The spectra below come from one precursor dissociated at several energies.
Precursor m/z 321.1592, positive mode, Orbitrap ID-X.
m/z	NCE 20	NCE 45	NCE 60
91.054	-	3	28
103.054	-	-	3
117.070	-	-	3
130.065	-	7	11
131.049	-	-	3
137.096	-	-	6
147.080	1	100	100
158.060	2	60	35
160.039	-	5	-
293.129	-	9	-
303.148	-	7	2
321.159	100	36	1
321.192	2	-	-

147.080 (C10H11O+) becomes the base peak at high energy, while 321.159 (C20H21N2O2+) holds that role at low energy.
1. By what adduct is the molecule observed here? [M+H]+
2. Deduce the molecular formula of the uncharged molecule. C20H20N2O2
3. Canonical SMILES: CCCc1ccc(C(=O)NCc2ccc(-c3ccoc3)nc2)cc1
